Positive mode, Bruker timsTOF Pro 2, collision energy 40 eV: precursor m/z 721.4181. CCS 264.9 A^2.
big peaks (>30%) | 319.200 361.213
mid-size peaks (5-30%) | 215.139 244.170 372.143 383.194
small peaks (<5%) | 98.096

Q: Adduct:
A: [2M+H]+
Q: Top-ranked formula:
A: C20H28N2O4
Q: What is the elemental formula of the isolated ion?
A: C40H57N4O8+
Q: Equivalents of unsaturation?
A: 8
Q: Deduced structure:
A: CC(=O)N(CC(=O)O)C1CCCN(C(=O)CCCc2ccccc2)CC1
Q: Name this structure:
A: 2-{N-[1-(4-phenylbutanoyl)azepan-4-yl]acetamido}acetic acid
